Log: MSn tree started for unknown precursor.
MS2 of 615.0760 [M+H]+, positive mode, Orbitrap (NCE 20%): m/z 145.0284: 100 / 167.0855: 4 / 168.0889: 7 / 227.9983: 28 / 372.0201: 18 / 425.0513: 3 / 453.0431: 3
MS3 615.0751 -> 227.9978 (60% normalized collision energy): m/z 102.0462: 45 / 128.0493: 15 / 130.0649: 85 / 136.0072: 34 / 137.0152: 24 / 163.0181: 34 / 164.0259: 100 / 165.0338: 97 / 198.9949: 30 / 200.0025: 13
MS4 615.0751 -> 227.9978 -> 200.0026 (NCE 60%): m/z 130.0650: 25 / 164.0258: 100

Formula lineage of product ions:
C29H25Cl2N2O7S+ -(C19H17NO6S)-> C10H8Cl2NO+ -(CO)-> C9H8Cl2N+
{"formula": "C29H24Cl2N2O7S", "smiles": "CS(=O)(=O)c1cccc(CC(NC(=O)c2c(Cl)cc3c(c2Cl)CCN(C(=O)c2ccc4ccoc4c2)C3)C(=O)O)c1", "name": "Lifitegrast"}
